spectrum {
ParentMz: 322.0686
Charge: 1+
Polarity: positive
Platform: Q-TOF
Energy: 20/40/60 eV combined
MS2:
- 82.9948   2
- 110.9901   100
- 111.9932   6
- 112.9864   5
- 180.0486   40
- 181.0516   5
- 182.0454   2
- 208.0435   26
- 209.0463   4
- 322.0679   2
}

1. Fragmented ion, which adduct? [M+H]+
2. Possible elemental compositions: C8H12ClF4N5O2 (-0.8 ppm), C14H15N3O2S2 (+2.4 ppm), C9H21FNO4PS2 (-6.4 ppm); 76 CHNOPSFCl formulas within 10 ppm
3. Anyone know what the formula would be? C14H15N3O2S2
4. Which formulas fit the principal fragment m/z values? 208.0435 C10H10NO2S+; 180.0486 C9H10NOS+; 110.9901 C5H3OS+
5. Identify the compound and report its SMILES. Cc1csc(NC(=O)C2CCCN2C(=O)c2cccs2)n1
